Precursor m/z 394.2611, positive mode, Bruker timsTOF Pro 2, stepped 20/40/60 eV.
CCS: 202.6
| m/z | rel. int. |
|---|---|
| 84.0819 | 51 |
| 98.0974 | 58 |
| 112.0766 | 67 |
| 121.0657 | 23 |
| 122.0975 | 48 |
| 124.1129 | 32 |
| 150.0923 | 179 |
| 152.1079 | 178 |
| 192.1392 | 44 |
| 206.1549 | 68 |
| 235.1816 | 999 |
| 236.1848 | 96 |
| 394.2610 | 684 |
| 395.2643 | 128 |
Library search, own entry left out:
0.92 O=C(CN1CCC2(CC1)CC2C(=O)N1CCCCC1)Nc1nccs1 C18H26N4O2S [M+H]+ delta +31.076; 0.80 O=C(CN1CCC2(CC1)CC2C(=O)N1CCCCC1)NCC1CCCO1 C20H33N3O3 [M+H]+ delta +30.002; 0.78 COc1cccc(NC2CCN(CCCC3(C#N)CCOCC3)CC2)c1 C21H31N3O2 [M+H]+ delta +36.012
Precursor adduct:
[M+H]+
Composition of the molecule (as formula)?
C23H31N5O
Structurally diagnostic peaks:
84.0819 = tetrahydropyridinium (piperidine type)
Structure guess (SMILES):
Cn1c(CN2CCC3(CC2)CC3C(=O)N2CCCCC2)nnc1-c1ccccc1
